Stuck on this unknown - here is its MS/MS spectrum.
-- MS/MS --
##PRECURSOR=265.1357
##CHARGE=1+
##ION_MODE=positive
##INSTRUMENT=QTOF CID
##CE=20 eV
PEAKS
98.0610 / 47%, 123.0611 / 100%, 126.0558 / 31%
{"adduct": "[M+H]+", "neutral_mass": "264.1274", "precursor_ion": "C14H18FN2O2+", "fragments": "126.0558 C6H8NO2+; 123.0611 C8H8F+; 98.0610 C5H8NO+", "formula": "C14H17FN2O2", "rdbe": "7", "groups": "amide; lactam; benzene ring; aryl fluoride", "smiles": "Cc1cc(CNC(=O)CN2CCCC2=O)ccc1F"}
